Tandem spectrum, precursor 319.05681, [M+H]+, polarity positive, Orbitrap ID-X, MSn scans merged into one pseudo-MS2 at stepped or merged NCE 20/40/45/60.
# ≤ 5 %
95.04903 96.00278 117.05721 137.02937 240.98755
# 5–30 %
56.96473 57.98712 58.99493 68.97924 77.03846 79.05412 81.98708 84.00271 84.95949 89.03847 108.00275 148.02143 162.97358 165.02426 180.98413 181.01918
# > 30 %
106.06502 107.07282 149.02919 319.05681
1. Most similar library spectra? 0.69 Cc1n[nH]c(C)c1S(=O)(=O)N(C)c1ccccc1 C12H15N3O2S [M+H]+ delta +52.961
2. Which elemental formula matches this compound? C15H14N2O2S2
3. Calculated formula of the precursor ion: C15H15N2O2S2+
4. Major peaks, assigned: 149.02919 C8H7NS+, 148.02143 C8H6NS+, 107.07282 C7H9N+, 106.06502 C7H8N+, 77.03846 C6H5+
5. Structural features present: aniline nitrogen; sulfonamide; benzene ring; thiazole
6. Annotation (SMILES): Cc1nc2ccc(S(=O)(=O)Nc3ccccc3C)cc2s1
